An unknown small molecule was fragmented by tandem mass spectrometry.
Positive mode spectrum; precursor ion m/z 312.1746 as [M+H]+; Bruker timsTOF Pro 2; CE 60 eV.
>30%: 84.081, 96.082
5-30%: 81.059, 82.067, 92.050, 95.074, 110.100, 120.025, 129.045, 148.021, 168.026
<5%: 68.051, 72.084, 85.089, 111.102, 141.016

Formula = C15H25N3O2S
Rdbe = 5
Smiles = c1(S(=O)(=O)N(CC)CCCN2CCCC2)cnccc1C
